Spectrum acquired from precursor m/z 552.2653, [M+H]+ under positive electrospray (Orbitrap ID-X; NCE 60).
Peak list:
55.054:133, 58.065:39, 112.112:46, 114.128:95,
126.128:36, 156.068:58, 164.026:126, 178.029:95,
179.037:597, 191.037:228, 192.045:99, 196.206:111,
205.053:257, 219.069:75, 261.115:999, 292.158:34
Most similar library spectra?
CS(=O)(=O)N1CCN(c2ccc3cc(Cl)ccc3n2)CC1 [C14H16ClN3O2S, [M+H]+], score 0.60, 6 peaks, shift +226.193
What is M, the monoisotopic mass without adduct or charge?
551.2583
Elemental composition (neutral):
C31H39Cl2N5
Major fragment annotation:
261.115 C15H18ClN2+; 205.053 C11H10ClN2+; 179.037 C9H8ClN2+
What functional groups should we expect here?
tertiary amine, benzene ring, pyridine, aryl chloride
Q: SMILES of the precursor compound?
C(CCCCNc1ccnc2cc(Cl)ccc12)CN(C)CCCCCCNc1ccnc2cc(Cl)ccc12
